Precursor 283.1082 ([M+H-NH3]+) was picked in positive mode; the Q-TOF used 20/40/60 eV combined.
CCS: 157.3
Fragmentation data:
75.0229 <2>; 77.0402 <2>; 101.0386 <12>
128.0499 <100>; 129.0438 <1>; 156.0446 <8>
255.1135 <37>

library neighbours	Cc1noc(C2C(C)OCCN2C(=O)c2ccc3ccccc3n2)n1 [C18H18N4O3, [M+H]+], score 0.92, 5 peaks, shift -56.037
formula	C16H17N3O3
diagnostic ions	77.0402 = phenyl
smiles	COC1CC(C(N)=O)N(C(=O)c2nccc3ccccc23)C1
